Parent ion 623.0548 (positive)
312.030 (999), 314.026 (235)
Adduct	[2M+H]+
Formula	C13H11Cl2N3O2
Instrument	Bruker timsTOF Pro 2
Collision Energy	20 eV
Ccs	222.3
